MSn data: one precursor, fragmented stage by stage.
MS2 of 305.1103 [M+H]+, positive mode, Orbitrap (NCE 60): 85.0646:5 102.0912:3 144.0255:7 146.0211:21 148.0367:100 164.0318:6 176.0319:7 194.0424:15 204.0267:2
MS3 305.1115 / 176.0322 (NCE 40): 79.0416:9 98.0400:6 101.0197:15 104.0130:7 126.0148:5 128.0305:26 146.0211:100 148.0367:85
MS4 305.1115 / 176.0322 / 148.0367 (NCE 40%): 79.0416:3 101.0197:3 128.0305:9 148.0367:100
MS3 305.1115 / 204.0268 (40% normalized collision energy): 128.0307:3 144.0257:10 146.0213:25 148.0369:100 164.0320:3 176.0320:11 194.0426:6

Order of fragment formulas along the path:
C13H16F3N2O3+, minus C6H11NO2 gives C7H5F3NO+, minus CO gives C6H5F3N+
C13H16F3N2O3+, minus C5H11NO gives C8H5F3NO2+
formula: C13H15F3N2O3
smiles: O=C(Cn1cccc(C(F)(F)F)c1=O)NCC1CCCO1
